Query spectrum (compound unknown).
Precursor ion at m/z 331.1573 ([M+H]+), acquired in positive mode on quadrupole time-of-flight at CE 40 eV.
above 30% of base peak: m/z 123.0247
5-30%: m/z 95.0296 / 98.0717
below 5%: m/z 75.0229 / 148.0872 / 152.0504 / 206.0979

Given [M+H]+, one obtains M = 331.1573 - 1.0073 = 330.1500 Da.
Formula: C17H19FN4O2, +2.5 ppm, RDBE 10 (one of 52 candidates at 10 ppm).
Peak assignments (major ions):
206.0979 C12H13FNO+, loss of C5H7N3O
123.0247 C7H4FO+, loss of C10H16N4O
98.0717 C4H8N3+, loss of C13H12FNO2
95.0296 C6H4F+, loss of C11H16N4O2
Record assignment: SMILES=c1(F)ccc(C(=O)N2CCC(C(=O)Nc3ccn(C)n3)CC2)cc1; formula=C17H19FN4O2
